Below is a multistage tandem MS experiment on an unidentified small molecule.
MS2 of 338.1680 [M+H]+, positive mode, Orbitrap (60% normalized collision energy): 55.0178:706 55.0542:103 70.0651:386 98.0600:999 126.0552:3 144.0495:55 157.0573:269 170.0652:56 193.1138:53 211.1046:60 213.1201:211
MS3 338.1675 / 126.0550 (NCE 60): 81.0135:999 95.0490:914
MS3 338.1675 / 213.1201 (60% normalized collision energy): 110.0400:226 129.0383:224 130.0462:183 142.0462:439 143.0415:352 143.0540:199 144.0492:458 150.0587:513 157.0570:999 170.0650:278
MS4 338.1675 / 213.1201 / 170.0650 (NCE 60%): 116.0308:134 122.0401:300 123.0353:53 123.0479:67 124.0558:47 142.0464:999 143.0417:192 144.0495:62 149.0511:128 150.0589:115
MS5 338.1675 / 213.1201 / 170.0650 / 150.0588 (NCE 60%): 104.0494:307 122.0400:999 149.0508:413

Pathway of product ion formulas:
C17H22F2N3O2+, minus C11H14F2N2 gives C6H8NO2+
C17H22F2N3O2+, minus C6H7NO2 gives C11H15F2N2+, minus C3H7 gives C8H8F2N2+, minus FH gives C8H7FN2+
Which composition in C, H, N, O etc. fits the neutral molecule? C17H21F2N3O2. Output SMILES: O=C1CCCC(C(=O)Nc2cc(F)c(F)cc2N2CCCCC2)N1.
